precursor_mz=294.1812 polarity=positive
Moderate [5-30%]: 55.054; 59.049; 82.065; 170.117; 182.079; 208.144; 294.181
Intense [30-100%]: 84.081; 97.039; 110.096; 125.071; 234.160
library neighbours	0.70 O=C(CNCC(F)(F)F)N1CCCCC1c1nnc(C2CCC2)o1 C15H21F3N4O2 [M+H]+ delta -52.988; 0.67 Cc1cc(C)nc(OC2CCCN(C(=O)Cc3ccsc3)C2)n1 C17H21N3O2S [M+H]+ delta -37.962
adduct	[M+H]+
formula	C15H23N3O3
precursor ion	C15H24N3O3+
fragments	234.160 C13H20N3O+; 125.071 C6H9N2O+; 110.096 C7H12N+; 97.039 C4H5N2O+; 84.081 C5H10N+
smiles	COC(C)C(=O)N1CCCCC1c1nnc(C2CCC2)o1
instrument	Orbitrap ID-X, MSn scans merged into one pseudo-MS2
collision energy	NCE 15/20/30/40/60 merged
